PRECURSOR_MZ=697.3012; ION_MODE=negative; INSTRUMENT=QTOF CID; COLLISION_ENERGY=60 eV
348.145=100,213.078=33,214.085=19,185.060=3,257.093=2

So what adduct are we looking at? [2M-H]-
Which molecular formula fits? C19H19N5O2
Proposed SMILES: NC(=O)CN(Cc1ccccc1)c1cccc(NC(=O)c2cnc[nH]2)c1
Best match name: N-{3-[benzyl(carbamoylmethyl)amino]phenyl}-1H-imidazole-5-carboxamide
